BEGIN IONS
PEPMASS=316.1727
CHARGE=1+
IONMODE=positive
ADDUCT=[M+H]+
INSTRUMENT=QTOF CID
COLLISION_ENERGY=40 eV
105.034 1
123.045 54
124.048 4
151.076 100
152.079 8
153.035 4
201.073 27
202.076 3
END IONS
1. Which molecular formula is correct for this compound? C16H23F2NO3
2. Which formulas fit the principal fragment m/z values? 201.073 C10H11F2O2+
3. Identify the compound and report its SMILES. CCOc1cc(CNC2CCC(CO)C2)ccc1OC(F)F
